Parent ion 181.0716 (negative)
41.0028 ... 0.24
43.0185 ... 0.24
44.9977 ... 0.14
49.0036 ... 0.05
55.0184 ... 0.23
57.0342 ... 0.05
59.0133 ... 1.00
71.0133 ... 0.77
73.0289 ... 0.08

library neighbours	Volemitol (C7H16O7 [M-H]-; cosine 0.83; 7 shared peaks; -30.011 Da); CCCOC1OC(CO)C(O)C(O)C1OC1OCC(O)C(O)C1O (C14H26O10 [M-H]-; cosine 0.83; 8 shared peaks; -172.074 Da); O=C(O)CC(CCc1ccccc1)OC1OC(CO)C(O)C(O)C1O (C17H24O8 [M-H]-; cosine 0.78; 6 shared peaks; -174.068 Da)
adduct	[M-H]-
candidate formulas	C6H14O6 (-0.9 ppm)
formula	C6H14O6
precursor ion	C6H13O6-
fragments	71.0133 C3H3O2-, 59.0133 C2H3O2-, 43.0185 C2H3O-
smiles	OC(CO)C(O)C(O)C(O)CO
reported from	Theonella swinhoei, Aronia melanocarpa, Schefflera bodinieri and 87 more
instrument	Orbitrap ID-X
collision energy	60% (normalized)
